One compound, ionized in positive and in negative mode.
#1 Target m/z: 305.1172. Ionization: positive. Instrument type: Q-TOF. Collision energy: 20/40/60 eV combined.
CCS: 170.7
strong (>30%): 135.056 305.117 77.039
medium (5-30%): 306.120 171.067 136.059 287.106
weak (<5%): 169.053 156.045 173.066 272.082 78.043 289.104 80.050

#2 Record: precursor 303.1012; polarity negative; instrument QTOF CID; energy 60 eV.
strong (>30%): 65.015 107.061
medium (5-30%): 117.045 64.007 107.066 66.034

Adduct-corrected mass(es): 304.1099 from 305.1172 as [M+H]+, 304.1085 from 303.1012 as [M-H]-.
{"formula": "C15H17ClN4O", "fragments": "from the [M+H]+ precursor, 287.106 C15H16ClN4+, 169.053 C8H10ClN2+, 135.056 C7H7N2O+, 77.039 C6H5+", "smiles": "CN(C)c1c(Cl)cccc1NC(=O)c1cc(C2CC2)[nH]n1", "name": "N-[3-chloro-2-(dimethylamino)phenyl]-5-cyclopropyl-1H-pyrazole-3-carboxamide"}
